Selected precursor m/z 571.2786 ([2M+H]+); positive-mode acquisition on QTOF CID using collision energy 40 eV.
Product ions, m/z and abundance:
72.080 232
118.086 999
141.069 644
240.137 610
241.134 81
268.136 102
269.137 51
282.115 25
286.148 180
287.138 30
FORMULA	C17H19NO3
SMILES	CC(C)C(NC(=O)Cc1cccc2ccccc12)C(=O)O
NAME	(2S)-3-methyl-2-[2-(naphthalen-1-yl)acetamido]butanoic acid
